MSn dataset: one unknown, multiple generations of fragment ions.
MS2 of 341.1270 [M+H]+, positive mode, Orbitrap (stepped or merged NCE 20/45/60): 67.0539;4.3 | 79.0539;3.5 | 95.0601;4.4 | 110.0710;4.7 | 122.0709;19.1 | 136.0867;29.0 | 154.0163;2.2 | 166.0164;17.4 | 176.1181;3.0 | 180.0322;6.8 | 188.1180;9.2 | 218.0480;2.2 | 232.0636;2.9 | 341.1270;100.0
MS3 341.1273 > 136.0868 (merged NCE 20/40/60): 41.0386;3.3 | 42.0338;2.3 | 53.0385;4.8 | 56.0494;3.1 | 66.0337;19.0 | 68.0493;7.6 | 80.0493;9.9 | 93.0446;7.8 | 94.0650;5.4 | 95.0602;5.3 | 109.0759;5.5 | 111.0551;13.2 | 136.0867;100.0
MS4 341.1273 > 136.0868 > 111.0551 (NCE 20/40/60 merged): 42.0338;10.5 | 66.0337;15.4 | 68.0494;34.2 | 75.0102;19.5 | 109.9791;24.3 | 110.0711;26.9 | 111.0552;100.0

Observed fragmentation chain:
C17H18ClN6+ -(C10H8ClN3)-> C7H10N3+
FORMULA: C17H17ClN6
SMILES: Cc1ccnc(N2CC3CN(c4ncc(C#N)cc4Cl)CC3C2)n1
